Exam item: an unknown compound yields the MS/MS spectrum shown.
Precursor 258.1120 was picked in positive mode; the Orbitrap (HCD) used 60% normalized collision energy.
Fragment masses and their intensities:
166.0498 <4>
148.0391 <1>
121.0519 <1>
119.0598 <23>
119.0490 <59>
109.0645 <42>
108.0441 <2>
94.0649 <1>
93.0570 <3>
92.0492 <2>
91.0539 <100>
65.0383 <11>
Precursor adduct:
[M+H]+
Chemical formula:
C15H15NO3
Which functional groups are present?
carboxylic acid, ketone, benzene ring
Compound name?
tolmetin
Structure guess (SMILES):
Cc1ccc(C(=O)c2ccc(CC(=O)O)n2C)cc1
